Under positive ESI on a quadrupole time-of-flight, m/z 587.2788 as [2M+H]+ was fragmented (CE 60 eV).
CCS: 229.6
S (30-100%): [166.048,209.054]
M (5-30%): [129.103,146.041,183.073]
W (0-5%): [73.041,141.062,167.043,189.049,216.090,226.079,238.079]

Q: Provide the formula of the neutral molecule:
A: C12H18F3N3O2
Q: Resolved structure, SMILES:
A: CC(C)=CCNC(=O)NC1CC(=O)N(CC(F)(F)F)C1
